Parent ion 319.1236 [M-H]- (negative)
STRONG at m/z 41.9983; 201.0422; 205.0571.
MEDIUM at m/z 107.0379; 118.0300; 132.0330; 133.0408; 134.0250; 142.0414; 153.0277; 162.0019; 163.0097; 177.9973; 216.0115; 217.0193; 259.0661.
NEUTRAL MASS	320.1307
FORMULA	C15H20N4O2S
FRAGMENTS	217.0193 C9H5N4OS-; 201.0422 C9H5N4O2-; 41.9983 CNO-
SMILES	CCCSc1n[nH]c(=O)nc1Nc1ccccc1OC(C)C
INSTRUMENT	Orbitrap ID-X
COLLISION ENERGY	NCE 45%
